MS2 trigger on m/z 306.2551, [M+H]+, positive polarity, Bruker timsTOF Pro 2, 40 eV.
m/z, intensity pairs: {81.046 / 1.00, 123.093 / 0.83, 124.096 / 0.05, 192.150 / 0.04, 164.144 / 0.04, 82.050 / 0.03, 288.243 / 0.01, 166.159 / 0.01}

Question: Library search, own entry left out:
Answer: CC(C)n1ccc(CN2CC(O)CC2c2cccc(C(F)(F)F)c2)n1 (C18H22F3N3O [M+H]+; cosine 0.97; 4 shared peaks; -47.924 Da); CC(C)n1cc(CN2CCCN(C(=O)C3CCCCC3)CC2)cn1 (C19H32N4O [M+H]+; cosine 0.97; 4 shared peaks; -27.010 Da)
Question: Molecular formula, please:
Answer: C18H31N3O
Question: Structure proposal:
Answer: CC(C)n1nccc1CN1CCCC1C1CCCCC1(C)O
